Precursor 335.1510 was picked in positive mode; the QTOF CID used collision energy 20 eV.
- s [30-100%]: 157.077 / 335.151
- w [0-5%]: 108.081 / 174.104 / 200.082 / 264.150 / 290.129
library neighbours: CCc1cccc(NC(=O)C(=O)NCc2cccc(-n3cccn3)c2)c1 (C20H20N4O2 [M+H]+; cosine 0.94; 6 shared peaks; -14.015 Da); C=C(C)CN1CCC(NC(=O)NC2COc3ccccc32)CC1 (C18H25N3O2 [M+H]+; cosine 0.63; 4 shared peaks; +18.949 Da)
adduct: [M+H]+
formula: C19H18N4O2
fragments: 157.077 C10H9N2+
groups: amide, benzene ring, pyrazole
smiles: Cc1cccc(NC(=O)C(=O)NCc2cccc(-n3cccn3)c2)c1
